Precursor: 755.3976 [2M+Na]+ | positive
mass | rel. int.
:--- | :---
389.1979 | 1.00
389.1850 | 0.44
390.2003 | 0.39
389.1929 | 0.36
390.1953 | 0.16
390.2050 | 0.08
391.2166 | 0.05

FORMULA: C21H26N4O2
INSTRUMENT: Bruker timsTOF Pro 2
COLLISION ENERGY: 20 eV
CCS: 276.4
